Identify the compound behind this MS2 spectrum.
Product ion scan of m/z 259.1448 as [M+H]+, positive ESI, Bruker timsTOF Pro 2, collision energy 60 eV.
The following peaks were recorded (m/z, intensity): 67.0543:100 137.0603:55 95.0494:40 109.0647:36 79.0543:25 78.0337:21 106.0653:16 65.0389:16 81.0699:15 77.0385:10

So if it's [M+H]+, the molecule itself is 259.1448 - 1.0073 = 258.1375 Da.
Mass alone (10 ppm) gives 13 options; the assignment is C15H18N2O2, error +2.7 ppm, RDBE 8.
Given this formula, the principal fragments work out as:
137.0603 C8H9O2+, loss of C7H10N2
109.0647 C7H9O+, loss of C8H10N2O
106.0653 C7H8N+, loss of C8H11NO2
95.0494 C6H7O+, loss of C9H12N2O
81.0699 C6H9+, loss of C9H10N2O2
79.0543 C6H7+, loss of C9H12N2O2
78.0337 C5H4N+, loss of C10H15NO2
67.0543 C5H7+, loss of C10H12N2O2
65.0389 C5H5+, loss of C10H14N2O2
Product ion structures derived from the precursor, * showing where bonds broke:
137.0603 *C(=O)c1c(C)oc(C)c1C
109.0647 *c1c(C)oc(C)c1C
106.0653 *C(C)c1ccccn1
78.0337 *c1ccccn1
The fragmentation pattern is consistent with o1c(C)c(C)c(C(=O)NC(C)c2ccccn2)c1C, formula C15H18N2O2.
